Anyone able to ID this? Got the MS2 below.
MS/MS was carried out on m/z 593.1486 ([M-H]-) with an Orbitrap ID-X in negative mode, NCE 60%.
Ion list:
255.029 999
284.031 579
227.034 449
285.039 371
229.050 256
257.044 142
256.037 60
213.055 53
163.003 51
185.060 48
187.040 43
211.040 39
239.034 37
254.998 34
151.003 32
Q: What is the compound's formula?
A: C27H30O15
Q: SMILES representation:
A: CC1OC(OCC2OC(Oc3c(-c4ccc(O)cc4)oc4cc(O)cc(O)c4c3=O)C(O)C(O)C2O)C(O)C(O)C1O
